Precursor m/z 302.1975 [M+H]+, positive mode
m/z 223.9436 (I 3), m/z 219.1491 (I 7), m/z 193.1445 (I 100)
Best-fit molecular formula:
C16H23N5O
Tentative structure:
Cc1cccnc1OCC1CCN(Cc2nncn2C)CC1
Which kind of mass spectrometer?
Orbitrap ID-X
Energy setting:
NCE 20
